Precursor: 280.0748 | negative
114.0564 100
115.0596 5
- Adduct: [M-H]-
- Exact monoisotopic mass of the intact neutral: 281.0819
- Elemental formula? C14H16ClNO3
- Major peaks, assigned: 114.0564 C5H8NO2-
- Structure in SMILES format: Clc1cccc(C(C)C(=O)N2CCCC2C(=O)O)c1
- Which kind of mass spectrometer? Bruker timsTOF Pro 2
- Energy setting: 40 eV
- CCS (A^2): 168.1
